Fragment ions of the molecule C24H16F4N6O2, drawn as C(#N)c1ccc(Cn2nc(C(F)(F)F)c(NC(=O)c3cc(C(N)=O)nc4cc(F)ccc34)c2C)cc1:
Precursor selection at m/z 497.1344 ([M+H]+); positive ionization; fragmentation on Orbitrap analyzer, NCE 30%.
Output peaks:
**SHORT (below 5%)** 72.0807, 261.0836, 275.0619, 279.0729
**MEDIUM (5-30%)** 419.0755, 432.1072, 450.1192, 477.1298, 497.1332
**TALL (above 30% of base peak)** 116.0494, 452.1145
